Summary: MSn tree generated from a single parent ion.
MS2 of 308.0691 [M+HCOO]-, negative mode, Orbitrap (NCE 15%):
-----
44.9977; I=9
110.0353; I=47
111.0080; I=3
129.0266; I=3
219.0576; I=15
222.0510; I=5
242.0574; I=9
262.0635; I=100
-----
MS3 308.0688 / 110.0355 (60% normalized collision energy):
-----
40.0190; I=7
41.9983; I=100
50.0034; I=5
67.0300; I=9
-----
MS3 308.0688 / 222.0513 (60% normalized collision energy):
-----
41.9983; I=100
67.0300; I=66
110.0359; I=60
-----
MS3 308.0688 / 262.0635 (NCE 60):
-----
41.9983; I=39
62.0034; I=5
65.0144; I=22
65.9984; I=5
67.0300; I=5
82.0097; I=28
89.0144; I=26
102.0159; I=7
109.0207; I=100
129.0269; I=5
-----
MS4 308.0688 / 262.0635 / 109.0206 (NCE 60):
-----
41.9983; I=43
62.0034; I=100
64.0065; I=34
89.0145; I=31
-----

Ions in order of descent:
C10H12F2N3O6-, minus C6H8F2O5 gives C4H4N3O-
C10H12F2N3O6-, minus CH4F2O2 gives C9H8N3O4-
C10H12F2N3O6-, minus CH2O2 gives C9H10F2N3O4-
1. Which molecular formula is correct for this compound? C9H11F2N3O4
2. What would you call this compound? gemcitabine
3. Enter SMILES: Nc1ccn(C2OC(CO)C(O)C2(F)F)c(=O)n1
